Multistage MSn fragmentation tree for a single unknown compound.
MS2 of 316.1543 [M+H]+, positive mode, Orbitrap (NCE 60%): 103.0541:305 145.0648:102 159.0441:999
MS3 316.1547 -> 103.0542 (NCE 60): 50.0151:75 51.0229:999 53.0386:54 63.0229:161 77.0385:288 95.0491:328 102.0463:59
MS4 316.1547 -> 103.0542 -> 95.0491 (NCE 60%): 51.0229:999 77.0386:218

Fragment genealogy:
C18H22NO4+ -(C10H15NO4)-> C8H7+
formula	C18H21NO4
smiles	Cc1cccc2oc(C(=O)N3CC(C)(C)OC4COCC43)cc12
